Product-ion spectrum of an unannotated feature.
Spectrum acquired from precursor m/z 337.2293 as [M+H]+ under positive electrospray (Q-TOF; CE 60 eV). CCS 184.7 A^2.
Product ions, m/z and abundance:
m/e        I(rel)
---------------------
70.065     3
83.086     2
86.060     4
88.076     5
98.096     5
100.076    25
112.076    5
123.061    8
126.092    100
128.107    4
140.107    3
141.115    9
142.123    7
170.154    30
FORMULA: C19H29FN2O2
GROUPS: amide, tertiary amine, benzene ring, morpholine, aryl fluoride
SMILES: O1CCN(C(C(=O)NCc2ccc(F)c(C)c2)C(CC)CC)CC1
NAME: 3-ethyl-N-[(4-fluoro-3-methylphenyl)methyl]-2-(morpholin-4-yl)pentanamide
